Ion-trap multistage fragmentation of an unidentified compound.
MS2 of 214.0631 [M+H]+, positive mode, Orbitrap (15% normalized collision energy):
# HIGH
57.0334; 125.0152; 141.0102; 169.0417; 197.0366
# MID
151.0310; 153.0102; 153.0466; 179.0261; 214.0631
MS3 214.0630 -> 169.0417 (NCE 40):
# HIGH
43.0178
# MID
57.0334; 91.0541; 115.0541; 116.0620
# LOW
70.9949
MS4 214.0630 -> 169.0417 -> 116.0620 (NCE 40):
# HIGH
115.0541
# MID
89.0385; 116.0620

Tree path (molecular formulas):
C10H13ClNO2+ -(CH3NO)-> C9H10ClO+ -(ClH2O)-> C9H8+
Question: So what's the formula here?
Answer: C10H12ClNO2
Question: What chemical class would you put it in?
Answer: Organic acids and derivatives / Carboxylic acids and derivatives
Question: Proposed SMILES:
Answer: CCC(N)(C(=O)O)c1cccc(Cl)c1
